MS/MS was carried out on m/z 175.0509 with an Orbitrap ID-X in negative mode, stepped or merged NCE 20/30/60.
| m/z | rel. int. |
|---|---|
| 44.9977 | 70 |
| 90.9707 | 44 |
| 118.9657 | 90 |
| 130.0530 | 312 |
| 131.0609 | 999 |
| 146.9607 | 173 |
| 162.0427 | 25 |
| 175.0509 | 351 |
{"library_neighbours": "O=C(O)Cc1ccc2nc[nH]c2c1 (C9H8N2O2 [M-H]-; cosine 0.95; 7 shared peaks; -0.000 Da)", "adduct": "[M-H]-", "formula": "C9H8N2O2", "neutral_losses": "CO2 (carbon dioxide) to 131.0609", "rdbe": "7", "smiles": "Cc1nc2c(C(=O)O)cccc2[nH]1"}
